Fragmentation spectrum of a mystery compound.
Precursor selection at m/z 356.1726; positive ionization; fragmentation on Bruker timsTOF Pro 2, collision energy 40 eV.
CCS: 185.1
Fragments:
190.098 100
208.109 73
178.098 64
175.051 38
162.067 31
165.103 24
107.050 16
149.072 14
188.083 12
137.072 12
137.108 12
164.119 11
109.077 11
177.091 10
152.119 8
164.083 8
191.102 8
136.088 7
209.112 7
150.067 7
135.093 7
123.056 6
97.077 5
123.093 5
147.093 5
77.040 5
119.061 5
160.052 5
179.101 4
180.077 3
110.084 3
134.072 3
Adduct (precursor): [M+H]+
exact_mass_neutral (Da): 355.1644
Which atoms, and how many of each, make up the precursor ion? C18H22N5O3+
Q: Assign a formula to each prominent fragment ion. 190.098 C10H12N3O+, 178.098 C9H12N3O+, 175.051 C9H7N2O2+, 165.103 C9H13N2O+, 162.067 C8H8N3O+
Can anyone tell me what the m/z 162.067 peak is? C8H8N3O+
Neutral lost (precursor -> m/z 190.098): C8H10N2O2
Molecular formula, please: C18H21N5O3
Q: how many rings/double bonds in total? 11
What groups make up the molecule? methoxy; aniline nitrogen; benzene ring; imidazole
Enter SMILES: CCn1ccnc1C1OCCC1Nc1nc(-c2cccc(OC)c2)no1
Name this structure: N-[(2S,3S)-2-(1-ethyl-1H-imidazol-2-yl)oxolan-3-yl]-3-(3-methoxyphenyl)-1,2,4-oxadiazol-5-amine
